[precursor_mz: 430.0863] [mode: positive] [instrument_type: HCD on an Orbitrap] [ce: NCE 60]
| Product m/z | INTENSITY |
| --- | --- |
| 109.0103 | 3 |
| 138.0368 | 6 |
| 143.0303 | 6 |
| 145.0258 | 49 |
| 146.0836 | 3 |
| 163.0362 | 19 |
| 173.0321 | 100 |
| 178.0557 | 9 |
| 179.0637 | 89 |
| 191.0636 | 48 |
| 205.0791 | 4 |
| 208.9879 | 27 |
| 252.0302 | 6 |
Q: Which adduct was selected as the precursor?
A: [M+H]+
Q: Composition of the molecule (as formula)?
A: C18H18F3N3O2S2
Q: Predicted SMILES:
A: Cc1nn(CCNS(=O)(=O)c2cccc(C(F)(F)F)c2)c(C)c1-c1ccsc1
